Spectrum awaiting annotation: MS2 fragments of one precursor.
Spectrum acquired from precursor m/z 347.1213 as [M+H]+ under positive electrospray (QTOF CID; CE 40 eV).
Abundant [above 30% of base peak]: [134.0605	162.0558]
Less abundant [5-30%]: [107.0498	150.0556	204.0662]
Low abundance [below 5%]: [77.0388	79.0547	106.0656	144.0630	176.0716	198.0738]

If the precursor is [M+H]+, then M = 347.1213 - 1.0073 = 346.1140 Da.
Mass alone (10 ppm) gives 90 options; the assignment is C18H16F2N2O3, error +3.2 ppm, RDBE 11.
Sub-formulas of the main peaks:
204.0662 C11H10NO3+, loss of C7H7F2N
198.0738 C10H10F2NO+, loss of C8H7NO2
134.0605 C8H8NO+, loss of C10H9F2NO2
The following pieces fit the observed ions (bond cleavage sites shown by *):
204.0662 *C(=O)CCN1C(=O)COc2ccccc21
198.0738 *CCC(=O)N(C)c1c(F)cccc1F
Identified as N-(2,6-difluorophenyl)-N-methyl-3-(3-oxo-3,4-dihydro-2H-1,4-benzoxazin-4-yl)propanamide (C18H16F2N2O3); SMILES: CN(C(=O)CCN1C(=O)COc2ccccc21)c1c(F)cccc1F
